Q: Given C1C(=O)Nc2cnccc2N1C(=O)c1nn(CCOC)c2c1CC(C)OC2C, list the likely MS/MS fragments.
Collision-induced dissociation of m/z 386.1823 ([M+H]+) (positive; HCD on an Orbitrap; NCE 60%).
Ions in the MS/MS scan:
# Moderate (5-30%)
67.017, 133.076 [C8H9N2+], 149.071 [C8H9N2O+], 161.071 [C9H9N2O+], 179.081 [C9H11N2O2+], 197.092 [C9H13N2O3+], 211.108 [C10H15N2O3+], 237.123 [C12H17N2O3+], 255.133
# Intense (>30%)
59.049 [C3H7O+], 135.055 [C7H7N2O+], 153.066 [C7H9N2O2+], 193.097 [C10H13N2O2+]
